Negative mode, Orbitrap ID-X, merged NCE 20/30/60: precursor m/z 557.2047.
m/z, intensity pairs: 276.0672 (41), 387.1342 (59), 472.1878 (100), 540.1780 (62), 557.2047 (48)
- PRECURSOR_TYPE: [M-H]-
- Neutral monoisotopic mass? 558.2126
- MolecularFormula: C27H31FN4O8
- Determine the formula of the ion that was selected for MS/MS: C27H30FN4O8-
- Identify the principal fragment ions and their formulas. 540.1780 C27H27FN3O8-, 276.0672 C14H11FNO4-
- Proposed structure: CN(C)C1C(=O)C(C(N)=O)=C(O)C2(O)C(=O)C3=C(O)c4c(O)c(NC(=O)CN5CCCC5)cc(F)c4CC3CC12
- Name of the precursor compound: Eravacycline
